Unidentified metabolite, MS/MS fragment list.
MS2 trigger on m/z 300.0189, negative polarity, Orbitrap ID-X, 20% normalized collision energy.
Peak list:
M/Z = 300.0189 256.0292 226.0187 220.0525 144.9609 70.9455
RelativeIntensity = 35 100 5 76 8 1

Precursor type [M-H]-; M(neutral) = 300.0189 + 1.0073 = 301.0262 Da.
Within 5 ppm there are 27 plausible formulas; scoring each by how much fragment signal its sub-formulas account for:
C10H9FN3O5P -0.7 ppm, 95%
C12H13ClNO4P -3.0 ppm, 99%
C13H13Cl2NO3 -3.6 ppm, 100%
Equal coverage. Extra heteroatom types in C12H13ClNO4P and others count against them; C13H13Cl2NO3 stands (-3.6 ppm, RDBE 7).
Here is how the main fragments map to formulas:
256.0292 C12H12Cl2NO-, loss of carbon dioxide (CO2)
226.0187 C11H10Cl2N-, loss of C2H2O3
220.0525 C12H11ClNO-, loss of CHClO2
144.9609 C6H3Cl2-, loss of C7H9NO3
Substructure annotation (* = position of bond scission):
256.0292 *c1cc(Cl)c(Cl)cc1C(=O)N1CCCCC1
144.9609 *c1cc(Cl)c(Cl)cc1*
Matched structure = 4,5-dichloro-2-(piperidin-1-ylcarbonyl)benzoic acid, C13H13Cl2NO3, O=C(O)c1cc(Cl)c(Cl)cc1C(=O)N1CCCCC1
